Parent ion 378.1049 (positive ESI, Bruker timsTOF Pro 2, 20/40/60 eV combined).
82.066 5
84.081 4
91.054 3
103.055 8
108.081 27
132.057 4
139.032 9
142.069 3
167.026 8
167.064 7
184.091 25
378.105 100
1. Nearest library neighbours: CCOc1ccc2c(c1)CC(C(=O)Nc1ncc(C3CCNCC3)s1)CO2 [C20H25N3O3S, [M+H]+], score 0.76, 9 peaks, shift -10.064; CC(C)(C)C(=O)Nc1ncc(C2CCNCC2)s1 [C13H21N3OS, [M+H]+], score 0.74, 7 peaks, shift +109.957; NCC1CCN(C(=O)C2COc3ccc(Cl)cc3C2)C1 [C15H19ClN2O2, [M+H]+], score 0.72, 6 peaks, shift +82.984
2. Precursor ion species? [M+H]+
3. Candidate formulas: C15H21ClFN3O3S (0.0 ppm), C18H20ClN3O2S (+3.0 ppm), C15H18ClF2N3O4 (+5.9 ppm); 127 CHNOPSFCl formulas within 10 ppm
4. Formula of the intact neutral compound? C18H20ClN3O2S
5. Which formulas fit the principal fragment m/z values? 184.091 C8H14N3S+, 167.064 C8H11N2S+, 167.026 C9H8ClO+, 139.032 C8H8Cl+, 103.055 C8H7+
6. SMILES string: c1(C2CCNCC2)cnc(NC(=O)C2COc3ccc(Cl)cc3C2)s1
7. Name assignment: 6-chloro-N-[5-(piperidin-4-yl)-1,3-thiazol-2-yl]-3,4-dihydro-2H-1-benzopyran-3-carboxamide
